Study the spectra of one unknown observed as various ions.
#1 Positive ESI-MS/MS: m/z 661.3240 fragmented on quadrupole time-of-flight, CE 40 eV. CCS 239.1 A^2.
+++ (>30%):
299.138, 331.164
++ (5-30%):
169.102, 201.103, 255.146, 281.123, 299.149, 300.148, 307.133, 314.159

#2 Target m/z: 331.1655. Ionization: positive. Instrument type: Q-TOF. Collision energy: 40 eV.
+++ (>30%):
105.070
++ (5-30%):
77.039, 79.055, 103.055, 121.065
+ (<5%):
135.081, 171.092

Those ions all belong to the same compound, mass 330.1584 from 661.3240 as [2M+H]+, 330.1582 from 331.1655 as [M+H]+.
1. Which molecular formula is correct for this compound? C18H22N2O4
2. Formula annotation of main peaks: from the [2M+H]+ precursor, 331.164 C18H23N2O4+, 299.138 C17H19N2O3+, 201.103 C12H13N2O+
3. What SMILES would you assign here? COCc1cccc(Cn2cc(C3OCCCC3C(=O)O)cn2)c1
4. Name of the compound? (2R,3R)-2-(1-{[3-(methoxymethyl)phenyl]methyl}-1H-pyrazol-4-yl)oxane-3-carboxylic acid
